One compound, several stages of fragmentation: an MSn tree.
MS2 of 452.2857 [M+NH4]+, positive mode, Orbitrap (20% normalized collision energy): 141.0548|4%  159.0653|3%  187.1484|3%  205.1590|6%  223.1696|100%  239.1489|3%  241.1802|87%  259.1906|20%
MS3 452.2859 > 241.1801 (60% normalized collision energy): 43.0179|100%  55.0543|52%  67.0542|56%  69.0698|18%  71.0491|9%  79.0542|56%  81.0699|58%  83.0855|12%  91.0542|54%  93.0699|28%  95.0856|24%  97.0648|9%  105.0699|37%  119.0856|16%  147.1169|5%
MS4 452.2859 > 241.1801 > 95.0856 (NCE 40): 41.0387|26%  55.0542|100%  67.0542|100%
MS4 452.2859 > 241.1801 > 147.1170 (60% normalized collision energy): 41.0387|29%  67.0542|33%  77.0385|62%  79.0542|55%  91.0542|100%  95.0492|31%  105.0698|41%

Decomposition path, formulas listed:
C21H42NO9+ -(C7H17NO6)-> C14H25O3+ -(C7H14O3)-> C7H11+
C21H42NO9+ -(C7H17NO6)-> C14H25O3+ -(C3H10O3)-> C11H15+
FORMULA: C21H38O9
SMILES: COCC1OC(OC(CCCCCC(C)=O)CCCCCC(=O)O)C(O)C(O)C1O
